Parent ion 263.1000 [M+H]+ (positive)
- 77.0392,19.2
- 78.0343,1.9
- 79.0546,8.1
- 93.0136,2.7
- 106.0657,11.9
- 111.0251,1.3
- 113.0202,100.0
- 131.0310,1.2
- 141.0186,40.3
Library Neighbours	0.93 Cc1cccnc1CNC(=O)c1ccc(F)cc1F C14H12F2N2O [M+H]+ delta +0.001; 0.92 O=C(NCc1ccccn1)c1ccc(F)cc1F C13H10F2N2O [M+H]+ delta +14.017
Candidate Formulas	C13H17ClF2O (-3.3 ppm), C14H12F2N2O (+3.6 ppm), C11H16F2N2OS (-9.2 ppm); 22 CHNOPSFCl formulas within 10 ppm
Formula	C14H12F2N2O
Groups	amide; benzene ring; pyridine; aryl fluoride
Smiles	Cc1cccnc1CNC(=O)c1cc(F)ccc1F
Instrument	Bruker timsTOF Pro 2
Collision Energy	60 eV
